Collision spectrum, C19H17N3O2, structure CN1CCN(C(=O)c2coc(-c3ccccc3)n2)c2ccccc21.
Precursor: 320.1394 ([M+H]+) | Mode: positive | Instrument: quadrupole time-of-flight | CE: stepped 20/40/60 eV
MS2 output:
# m/z	intensidade
320.1409	100
148.1004	79
116.0506	42
172.0404	29
133.0770	28
147.0928	24
144.0456	11
89.0398	9
302.1294	5
105.0351	4
305.1168	3
146.0847	3
132.0703	3
119.0624	3
92.0506	2
292.1456	2
CCS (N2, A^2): 175.9
